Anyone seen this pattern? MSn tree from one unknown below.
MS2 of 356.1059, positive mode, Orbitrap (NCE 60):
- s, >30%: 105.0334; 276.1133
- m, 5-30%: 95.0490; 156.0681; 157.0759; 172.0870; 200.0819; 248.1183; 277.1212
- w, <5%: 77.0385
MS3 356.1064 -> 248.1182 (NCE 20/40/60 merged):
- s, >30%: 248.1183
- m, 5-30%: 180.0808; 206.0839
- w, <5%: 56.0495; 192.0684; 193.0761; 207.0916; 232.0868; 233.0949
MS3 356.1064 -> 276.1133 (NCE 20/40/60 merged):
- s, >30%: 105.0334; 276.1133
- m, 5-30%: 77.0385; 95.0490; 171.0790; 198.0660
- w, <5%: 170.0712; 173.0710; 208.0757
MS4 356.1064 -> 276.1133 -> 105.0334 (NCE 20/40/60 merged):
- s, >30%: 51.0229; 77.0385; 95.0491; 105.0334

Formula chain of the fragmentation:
C18H18N3O3S+ -(C2H4O3S)-> C16H14N3+
C18H18N3O3S+ -(CH4O2S)-> C17H14N3O+ -(C10H9N3)-> C7H5O+
Adduct: [M+H]+
Formula: C18H17N3O3S
Smiles: Cn1ccnc1-c1cccc(NC(=O)c2ccc(S(C)(=O)=O)cc2)c1
